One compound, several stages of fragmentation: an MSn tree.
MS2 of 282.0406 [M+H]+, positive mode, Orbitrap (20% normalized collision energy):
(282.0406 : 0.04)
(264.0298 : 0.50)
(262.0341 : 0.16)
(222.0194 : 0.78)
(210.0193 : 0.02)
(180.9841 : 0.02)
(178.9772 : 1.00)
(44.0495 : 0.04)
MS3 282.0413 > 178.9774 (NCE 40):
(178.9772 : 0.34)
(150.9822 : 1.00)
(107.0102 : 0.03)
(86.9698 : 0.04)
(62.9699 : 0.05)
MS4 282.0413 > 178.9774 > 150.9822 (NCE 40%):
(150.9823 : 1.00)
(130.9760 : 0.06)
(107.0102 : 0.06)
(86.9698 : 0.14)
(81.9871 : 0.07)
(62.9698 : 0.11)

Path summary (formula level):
C10H11F3NO3S+ -(C4H9NO2)-> C6H2F3OS+ -(CO)-> C5H2F3S+
Formula	C10H10F3NO3S
Smiles	CN(CCC(=O)O)C(=O)c1ccsc1C(F)(F)F
